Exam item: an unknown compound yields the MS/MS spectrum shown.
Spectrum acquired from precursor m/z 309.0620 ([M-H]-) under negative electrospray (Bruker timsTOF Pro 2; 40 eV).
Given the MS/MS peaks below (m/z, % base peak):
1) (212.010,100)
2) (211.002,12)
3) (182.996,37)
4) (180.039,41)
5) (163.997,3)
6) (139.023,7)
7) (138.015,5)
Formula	C13H12F2N4OS
Name	3-{[5-(3,5-difluorophenyl)-1H-1,2,4-triazol-3-yl]sulfanyl}-1-methylpyrrolidin-2-one
Smiles	Fc1cc(F)cc(-c2nc(SC3CCN(C)C3=O)n[nH]2)c1
